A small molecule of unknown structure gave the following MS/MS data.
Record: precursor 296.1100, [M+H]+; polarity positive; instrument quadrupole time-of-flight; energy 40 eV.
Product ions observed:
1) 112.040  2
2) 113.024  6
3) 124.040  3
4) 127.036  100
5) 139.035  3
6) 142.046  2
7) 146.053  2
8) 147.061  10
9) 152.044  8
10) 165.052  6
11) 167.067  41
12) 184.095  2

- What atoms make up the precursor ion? C15H16F2NO3+
- Assign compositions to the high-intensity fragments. 167.067 C10H9F2+; 147.061 C10H8F+; 127.036 C7H5F2+
- From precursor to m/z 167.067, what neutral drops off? C5H7NO3
- Molecular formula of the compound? C15H15F2NO3
- What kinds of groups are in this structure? carboxylic acid, amide, benzene ring, aryl fluoride
- Name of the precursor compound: 2-{[cyclopropyl(2,5-difluorophenyl)methyl]carbamoyl}cyclopropane-1-carboxylic acid
- Tentative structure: O=C(O)C1CC1C(=O)NC(c1cc(F)ccc1F)C1CC1
